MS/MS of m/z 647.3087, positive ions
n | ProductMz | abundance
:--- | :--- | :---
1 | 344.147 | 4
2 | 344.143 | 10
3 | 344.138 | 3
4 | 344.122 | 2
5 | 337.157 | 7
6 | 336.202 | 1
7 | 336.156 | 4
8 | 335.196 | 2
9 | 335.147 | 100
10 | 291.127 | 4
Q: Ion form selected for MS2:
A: [2M+Na]+
Q: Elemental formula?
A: C17H20N4O2
Q: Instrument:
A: Bruker timsTOF Pro 2
Q: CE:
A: 40 eV
